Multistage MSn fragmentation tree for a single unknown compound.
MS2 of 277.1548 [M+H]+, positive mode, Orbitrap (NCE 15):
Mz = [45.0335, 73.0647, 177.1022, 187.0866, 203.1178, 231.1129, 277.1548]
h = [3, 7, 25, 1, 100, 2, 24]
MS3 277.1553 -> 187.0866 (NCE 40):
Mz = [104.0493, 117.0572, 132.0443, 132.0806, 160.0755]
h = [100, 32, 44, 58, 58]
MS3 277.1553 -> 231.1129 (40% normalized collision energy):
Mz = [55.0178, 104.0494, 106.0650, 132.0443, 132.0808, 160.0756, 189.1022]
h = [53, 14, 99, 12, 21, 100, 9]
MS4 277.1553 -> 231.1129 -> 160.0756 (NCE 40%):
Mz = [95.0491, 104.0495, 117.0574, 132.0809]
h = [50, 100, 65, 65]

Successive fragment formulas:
C15H21N2O3+ -(C4H10O2)-> C11H11N2O+
C15H21N2O3+ -(C2H6O)-> C13H15N2O2+ -(C3H5NO)-> C10H10NO+
{"formula": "C15H20N2O3", "smiles": "CCOC(C)C(=O)NC1CCN(c2ccccc2)C1=O"}
